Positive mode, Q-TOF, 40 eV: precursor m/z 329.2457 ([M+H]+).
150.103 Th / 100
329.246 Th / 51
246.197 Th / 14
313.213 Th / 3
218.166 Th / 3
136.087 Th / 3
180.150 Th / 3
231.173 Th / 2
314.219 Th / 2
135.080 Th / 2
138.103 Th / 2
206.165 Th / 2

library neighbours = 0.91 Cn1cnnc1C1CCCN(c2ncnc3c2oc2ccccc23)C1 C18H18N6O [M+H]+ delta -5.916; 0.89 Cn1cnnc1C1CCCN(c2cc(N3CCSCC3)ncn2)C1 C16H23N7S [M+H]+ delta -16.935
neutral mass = 328.2375
candidate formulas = C15H29FN6O (-0.8 ppm), C18H28N6 (+2.7 ppm), C12H30F2N6O2 (-4.3 ppm), C22H32O2 (-5.5 ppm), C17H32N2O4 (+6.8 ppm); 10 CHNOPSFCl formulas within 10 ppm
formula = C18H28N6
precursor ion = C18H29N6+
fragments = 313.213 C17H25N6+; 246.197 C15H24N3+; 218.166 C13H20N3+; 150.103 C8H12N3+; 136.087 C7H10N3+
smiles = C(C)(C)c1cc(N2CCCC(c3nncn3C)C2)nc(C(C)C)n1
